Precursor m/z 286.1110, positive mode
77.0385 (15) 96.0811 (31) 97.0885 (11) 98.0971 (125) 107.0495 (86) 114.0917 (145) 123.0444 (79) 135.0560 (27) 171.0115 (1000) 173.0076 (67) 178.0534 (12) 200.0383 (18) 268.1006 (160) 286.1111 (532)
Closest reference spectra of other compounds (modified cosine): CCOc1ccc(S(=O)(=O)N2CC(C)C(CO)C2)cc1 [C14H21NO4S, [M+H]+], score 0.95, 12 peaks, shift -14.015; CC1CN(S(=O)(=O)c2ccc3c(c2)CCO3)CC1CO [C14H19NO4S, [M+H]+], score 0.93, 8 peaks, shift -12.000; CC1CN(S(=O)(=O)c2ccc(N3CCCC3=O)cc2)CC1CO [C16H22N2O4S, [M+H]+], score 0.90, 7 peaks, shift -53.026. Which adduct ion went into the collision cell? [M+H]+. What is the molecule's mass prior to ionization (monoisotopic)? 285.1035. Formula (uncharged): C13H19NO4S. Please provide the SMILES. COc1ccc(S(=O)(=O)N2CC(C)C(CO)C2)cc1. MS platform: Bruker timsTOF Pro 2. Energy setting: 20 eV. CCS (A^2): 159.8.
